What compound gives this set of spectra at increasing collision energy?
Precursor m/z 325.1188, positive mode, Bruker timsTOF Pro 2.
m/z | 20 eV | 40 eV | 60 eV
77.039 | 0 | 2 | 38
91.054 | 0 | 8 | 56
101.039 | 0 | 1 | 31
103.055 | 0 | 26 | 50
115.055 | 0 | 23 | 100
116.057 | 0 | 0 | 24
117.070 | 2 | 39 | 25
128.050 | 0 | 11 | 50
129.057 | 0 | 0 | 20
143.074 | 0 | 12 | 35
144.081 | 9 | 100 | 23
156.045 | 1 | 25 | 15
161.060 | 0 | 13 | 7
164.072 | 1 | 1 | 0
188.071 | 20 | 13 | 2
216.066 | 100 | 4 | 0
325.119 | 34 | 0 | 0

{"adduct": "[M+H]+", "formula": "C18H16N2O4", "smiles": "c1(-c2ccc(C(=O)OC)cc2)nc(Cn2cccc(C)c2=O)co1", "name": "methyl 4-{4-[(3-methyl-2-oxo-1,2-dihydropyridin-1-yl)methyl]-1,3-oxazol-2-yl}benzoate"}
